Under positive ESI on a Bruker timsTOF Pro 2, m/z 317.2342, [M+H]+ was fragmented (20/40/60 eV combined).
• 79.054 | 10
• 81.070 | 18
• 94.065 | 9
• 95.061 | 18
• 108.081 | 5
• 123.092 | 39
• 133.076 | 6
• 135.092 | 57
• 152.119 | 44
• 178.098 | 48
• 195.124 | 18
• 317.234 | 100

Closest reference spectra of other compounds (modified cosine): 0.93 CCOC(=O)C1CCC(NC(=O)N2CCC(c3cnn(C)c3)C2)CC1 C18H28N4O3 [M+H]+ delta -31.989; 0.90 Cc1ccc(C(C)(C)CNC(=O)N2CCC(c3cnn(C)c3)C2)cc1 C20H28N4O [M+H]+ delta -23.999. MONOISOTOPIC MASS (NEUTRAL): 316.2263. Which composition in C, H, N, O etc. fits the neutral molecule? C18H28N4O. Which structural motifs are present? urea, pyrrolidine, pyrazole. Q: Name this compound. N-({[1,1'-bi(cyclobutane)]-1-yl}methyl)-3-(1-methyl-1H-pyrazol-4-yl)pyrrolidine-1-carboxamide. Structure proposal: Cn1cc(C2CCN(C(=O)NCC3(C4CCC4)CCC3)C2)cn1.
